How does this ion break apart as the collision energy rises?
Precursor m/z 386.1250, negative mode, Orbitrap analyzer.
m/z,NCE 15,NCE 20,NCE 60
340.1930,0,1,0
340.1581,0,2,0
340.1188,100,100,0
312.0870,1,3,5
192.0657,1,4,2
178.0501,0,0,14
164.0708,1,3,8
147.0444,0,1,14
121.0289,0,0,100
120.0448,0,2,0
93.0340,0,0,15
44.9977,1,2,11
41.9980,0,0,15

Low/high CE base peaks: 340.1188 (C19H18NO5-) / 121.0289 (C7H5O2-).
- So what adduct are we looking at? [M+HCOO]-
- Formula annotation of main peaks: 340.1188 C19H18NO5-; 178.0501 C9H8NO3-; 147.0444 C9H7O2-; 121.0289 C7H5O2-; 93.0340 C6H5O-; 44.9977 CHO2-; 41.9980 CNO-
- What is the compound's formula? C19H19NO5
- Identify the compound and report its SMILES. COC(=O)c1ccc(C(=O)NCC2(O)CCOc3ccccc32)cc1
